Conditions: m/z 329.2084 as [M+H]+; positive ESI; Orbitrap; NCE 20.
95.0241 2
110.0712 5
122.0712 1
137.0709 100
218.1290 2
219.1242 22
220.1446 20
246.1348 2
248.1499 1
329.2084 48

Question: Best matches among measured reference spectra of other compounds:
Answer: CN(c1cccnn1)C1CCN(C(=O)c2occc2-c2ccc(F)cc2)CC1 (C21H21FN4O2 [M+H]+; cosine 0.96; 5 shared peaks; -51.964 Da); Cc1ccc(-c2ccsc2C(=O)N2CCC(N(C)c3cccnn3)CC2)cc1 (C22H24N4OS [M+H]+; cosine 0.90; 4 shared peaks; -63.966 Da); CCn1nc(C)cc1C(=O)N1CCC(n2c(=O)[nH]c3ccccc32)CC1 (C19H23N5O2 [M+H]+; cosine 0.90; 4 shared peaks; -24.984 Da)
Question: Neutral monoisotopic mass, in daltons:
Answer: 328.2012
Question: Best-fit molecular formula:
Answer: C17H24N6O
Question: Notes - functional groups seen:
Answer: amide; piperidine; pyrazole
Question: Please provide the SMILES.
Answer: CC(C)n1cc(C(=O)N2CCC(N(C)c3cccnn3)CC2)cn1
